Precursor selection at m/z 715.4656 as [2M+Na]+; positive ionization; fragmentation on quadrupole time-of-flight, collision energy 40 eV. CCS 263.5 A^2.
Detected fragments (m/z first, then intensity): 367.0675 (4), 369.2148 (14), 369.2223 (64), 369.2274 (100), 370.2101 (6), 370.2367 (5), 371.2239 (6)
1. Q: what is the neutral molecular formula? C19H30N4O2
2. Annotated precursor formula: C38H60N8NaO4+
